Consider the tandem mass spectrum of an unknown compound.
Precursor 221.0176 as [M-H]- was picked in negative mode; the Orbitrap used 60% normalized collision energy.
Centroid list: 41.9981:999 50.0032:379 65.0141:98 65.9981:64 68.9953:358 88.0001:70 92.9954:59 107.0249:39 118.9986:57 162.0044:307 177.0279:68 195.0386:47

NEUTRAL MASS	222.0252
PRECURSOR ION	C7H4F3N2O3-
NEUTRAL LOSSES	CO2 (carbon dioxide) to 177.0279
FORMULA	C7H5F3N2O3
RDBE	5
SMILES	COc1ncc(C(=O)O)c(C(F)(F)F)n1
NAME	2-METHOXY-4-(TRIFLUOROMETHYL)PYRIMIDINE-5-CARBOXYLIC ACID
